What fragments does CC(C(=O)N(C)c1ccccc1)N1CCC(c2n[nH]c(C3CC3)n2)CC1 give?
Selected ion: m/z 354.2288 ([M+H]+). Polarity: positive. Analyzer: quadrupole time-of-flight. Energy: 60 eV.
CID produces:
strong (>30%): 219.161 [C12H19N4+] 176.118 [C10H14N3+] 162.103 [C9H12N3+] 110.097 [C7H12N+]
medium (5-30%): 160.087 [C9H10N3+] 148.087 [C8H10N3+] 147.079 [C10H11O+] 136.088 [C7H10N3+] 134.071 [C7H8N3+] 122.072 [C6H8N3+] 84.081 [C5H10N+]
